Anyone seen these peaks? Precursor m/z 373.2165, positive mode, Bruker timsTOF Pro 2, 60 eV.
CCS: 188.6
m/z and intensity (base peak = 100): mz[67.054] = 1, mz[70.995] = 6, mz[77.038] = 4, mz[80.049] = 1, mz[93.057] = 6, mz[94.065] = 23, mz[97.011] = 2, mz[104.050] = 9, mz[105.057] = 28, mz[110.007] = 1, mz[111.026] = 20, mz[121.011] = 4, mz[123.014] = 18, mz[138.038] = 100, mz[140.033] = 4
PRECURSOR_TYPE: [M+H]+. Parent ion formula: C19H29N6S+. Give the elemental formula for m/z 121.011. C7H5S+. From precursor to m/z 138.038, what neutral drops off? C12H21N5. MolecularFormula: C19H28N6S. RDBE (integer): 9. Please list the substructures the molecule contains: tertiary amine; aniline nitrogen; thiazole; pyrimidine. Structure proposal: CN(Cc1nccc(N)n1)C1CCCN(Cc2cnc(C3CC3)s2)CC1.
